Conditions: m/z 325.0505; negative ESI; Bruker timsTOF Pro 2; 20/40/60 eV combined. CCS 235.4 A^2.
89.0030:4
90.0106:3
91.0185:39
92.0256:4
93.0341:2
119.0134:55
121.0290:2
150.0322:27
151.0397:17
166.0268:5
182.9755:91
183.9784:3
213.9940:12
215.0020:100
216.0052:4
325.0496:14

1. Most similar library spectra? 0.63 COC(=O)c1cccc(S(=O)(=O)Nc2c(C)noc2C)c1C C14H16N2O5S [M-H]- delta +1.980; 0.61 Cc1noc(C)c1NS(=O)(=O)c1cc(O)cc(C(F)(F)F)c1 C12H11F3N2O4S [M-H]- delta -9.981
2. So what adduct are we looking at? [M-H]-
3. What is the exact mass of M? 326.0573
4. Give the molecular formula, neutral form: C13H14N2O6S
5. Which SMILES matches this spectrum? COC(=O)c1cc(S(=O)(=O)Nc2c(C)noc2C)ccc1O
6. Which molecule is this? methyl 5-[(3,5-dimethyl-1,2-oxazol-4-yl)sulfamoyl]-2-hydroxybenzoate
